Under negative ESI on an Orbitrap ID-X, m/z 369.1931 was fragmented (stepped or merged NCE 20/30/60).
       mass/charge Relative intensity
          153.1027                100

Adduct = [M-H]-
Candidate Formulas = C18H28F2N4S (+0.3 ppm), C20H26N4O3 (-0.3 ppm), C13H32ClN6O2P (-2.5 ppm), C17H27FN4O4 (-3.4 ppm); 27 CHNOPSFCl formulas within 5 ppm
Formula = C20H26N4O3
Fragments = 153.1027 C8H13N2O-
Smiles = O=C(NC1CC1)C1CCCN1C(=O)NCc1ccc(N2CCCC2=O)cc1
